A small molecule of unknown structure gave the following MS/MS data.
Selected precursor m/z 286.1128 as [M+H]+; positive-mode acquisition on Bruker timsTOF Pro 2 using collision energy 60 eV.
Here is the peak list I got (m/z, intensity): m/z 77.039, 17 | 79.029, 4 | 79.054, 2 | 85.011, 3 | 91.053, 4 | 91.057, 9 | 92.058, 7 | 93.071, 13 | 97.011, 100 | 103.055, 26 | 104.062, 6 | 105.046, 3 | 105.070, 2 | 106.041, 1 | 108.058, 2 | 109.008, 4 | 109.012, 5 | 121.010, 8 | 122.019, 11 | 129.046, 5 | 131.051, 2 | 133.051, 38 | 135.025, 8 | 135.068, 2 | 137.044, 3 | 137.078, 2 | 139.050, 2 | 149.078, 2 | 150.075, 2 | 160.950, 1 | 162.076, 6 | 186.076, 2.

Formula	C14H15N5S
Smiles	Cn1ncc2c(N3CCCC3c3ccsc3)ncnc21
